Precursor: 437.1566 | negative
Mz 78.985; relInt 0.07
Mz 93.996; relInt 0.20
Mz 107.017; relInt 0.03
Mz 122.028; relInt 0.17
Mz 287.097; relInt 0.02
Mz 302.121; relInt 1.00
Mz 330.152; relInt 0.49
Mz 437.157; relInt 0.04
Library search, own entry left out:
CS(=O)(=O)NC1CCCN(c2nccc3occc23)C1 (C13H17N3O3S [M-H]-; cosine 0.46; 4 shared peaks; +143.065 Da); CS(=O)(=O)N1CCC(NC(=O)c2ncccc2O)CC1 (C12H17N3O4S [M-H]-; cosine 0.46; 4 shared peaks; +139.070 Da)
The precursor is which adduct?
[M-H]-
Formulas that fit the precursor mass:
C21H30N2O4S2 (-1.9 ppm), C22H31O5PS (+2.0 ppm), C17H18F4N10 (-3.0 ppm), C16H33F2O7PS (-3.2 ppm), C14H28ClN8O4P (-4.8 ppm); 113 CHNOPSFCl formulas within 5 ppm
Based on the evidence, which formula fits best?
C21H30N2O4S2
Calculated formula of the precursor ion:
C21H29N2O4S2-
Major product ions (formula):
330.152 C19H24NO2S-; 302.121 C17H20NO2S-; 122.028 C3H8NO2S-; 93.996 CH4NO2S-; 78.985 CH3O2S-
Proposed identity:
Mibampator
Structure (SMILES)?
CC(CNS(=O)(=O)C(C)C)c1ccc(-c2ccc(CCNS(C)(=O)=O)cc2)cc1
Instrument:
Orbitrap ID-X
Energy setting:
NCE 30
